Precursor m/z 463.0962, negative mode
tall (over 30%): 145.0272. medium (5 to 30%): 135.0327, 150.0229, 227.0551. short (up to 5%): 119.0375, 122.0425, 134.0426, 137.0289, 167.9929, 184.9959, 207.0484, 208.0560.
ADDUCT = [M+HCOO]-
FORMULA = C18H18F4N2O3S
FRAGMENTS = 150.0229 C4H8NO3S-; 145.0272 C7H4F3-
SMILES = O=S(=O)(c1cc(NCc2ccccc2C(F)(F)F)ccc1F)N1CCOCC1
NAME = 4-fluoro-3-(morpholine-4-sulfonyl)-N-{[2-(trifluoromethyl)phenyl]methyl}aniline
INSTRUMENT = Bruker timsTOF Pro 2
COLLISION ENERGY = 60 eV
CCS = 194.0
